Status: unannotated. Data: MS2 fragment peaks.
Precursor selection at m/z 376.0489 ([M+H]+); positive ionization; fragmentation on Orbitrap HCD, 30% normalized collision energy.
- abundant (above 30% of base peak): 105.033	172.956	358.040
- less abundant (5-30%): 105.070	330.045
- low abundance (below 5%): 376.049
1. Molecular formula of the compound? C19H15Cl2NO3
2. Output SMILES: O=C(O)CCCc1nc(-c2ccc(Cl)c(Cl)c2)c(-c2ccccc2)o1
